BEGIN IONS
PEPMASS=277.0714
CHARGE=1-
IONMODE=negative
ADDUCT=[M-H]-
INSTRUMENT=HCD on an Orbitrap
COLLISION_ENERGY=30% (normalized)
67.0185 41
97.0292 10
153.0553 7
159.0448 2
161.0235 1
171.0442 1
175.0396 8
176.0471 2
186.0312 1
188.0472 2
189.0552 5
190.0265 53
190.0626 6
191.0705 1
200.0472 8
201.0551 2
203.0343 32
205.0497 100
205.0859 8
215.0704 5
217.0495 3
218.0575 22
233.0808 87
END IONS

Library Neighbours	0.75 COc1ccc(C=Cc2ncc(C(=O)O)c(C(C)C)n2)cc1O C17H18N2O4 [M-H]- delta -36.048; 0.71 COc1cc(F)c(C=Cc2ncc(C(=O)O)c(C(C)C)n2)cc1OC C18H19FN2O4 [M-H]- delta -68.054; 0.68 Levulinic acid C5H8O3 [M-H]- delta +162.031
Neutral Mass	278.0790
Formula	C14H14O6
Fragments	233.0808 C13H13O4-; 218.0575 C12H10O4-; 205.0497 C11H9O4-; 203.0343 C11H7O4-; 190.0265 C10H6O4-
Class	1-benzopyrans
Smiles	COc1cc(OC)c2c(=O)cc(CCC(=O)O)oc2c1
Name	3-(5,7-dimethoxy-4-oxochromen-2-yl)propanoic acid
